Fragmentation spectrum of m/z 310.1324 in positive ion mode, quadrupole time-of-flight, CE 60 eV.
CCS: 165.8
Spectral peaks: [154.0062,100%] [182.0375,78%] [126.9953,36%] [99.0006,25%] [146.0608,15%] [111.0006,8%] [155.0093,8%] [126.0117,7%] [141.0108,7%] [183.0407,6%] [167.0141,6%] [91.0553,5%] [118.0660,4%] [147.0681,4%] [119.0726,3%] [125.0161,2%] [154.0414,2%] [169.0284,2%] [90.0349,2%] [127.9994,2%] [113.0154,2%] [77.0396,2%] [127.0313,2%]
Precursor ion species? [M+H]+. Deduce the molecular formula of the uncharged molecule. C15H20ClN3O2. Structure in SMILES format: NCC1CCN(C(=O)CN2CCOc3ccc(Cl)cc32)C1.
